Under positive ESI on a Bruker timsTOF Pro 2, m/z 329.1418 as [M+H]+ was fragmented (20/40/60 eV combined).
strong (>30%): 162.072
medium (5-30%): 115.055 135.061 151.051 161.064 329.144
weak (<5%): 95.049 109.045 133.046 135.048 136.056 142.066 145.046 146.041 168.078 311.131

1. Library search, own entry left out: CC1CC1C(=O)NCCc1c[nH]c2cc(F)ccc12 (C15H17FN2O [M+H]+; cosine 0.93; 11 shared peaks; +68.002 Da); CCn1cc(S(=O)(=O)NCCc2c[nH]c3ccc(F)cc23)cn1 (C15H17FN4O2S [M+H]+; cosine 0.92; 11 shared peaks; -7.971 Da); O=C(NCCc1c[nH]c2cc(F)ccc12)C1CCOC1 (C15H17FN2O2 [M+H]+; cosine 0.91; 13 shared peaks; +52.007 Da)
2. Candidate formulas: C17H17FN4O2 (+3.0 ppm), C13H22F2O7 (+3.5 ppm), C13H23ClF2N2O3 (-6.1 ppm), C16H25ClN2OS (-9.4 ppm); 50 CHNOPSFCl formulas within 10 ppm
3. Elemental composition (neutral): C17H17FN4O2
4. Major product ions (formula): 311.131 C17H16FN4O+, 162.072 C10H9FN+, 161.064 C10H8FN+, 151.051 C7H7N2O2+, 142.066 C10H8N+, 115.055 C9H7+
5. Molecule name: N-[2-(5-fluoro-1H-indol-3-yl)ethyl]-5,6-dimethyl-3-oxo-2,3-dihydropyridazine-4-carboxamide
6. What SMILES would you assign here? Cc1n[nH]c(=O)c(C(=O)NCCc2c[nH]c3ccc(F)cc23)c1C
